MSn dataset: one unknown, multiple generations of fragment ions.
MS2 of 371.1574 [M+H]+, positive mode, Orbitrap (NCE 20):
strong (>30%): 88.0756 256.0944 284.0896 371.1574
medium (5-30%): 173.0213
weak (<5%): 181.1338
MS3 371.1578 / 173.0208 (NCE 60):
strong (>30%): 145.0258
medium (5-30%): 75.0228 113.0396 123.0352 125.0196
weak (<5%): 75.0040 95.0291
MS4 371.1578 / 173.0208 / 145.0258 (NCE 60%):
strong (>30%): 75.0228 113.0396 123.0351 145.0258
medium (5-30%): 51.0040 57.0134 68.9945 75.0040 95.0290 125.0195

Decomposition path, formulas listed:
C18H22F3N2O3+, minus C10H18N2O2 gives C8H4F3O+, minus CO gives C7H4F3+
- What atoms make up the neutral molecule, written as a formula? C18H21F3N2O3
- Assigned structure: O=C(c1cccc(C(F)(F)F)c1)N1CCC(C(=O)N2CCOCC2)CC1
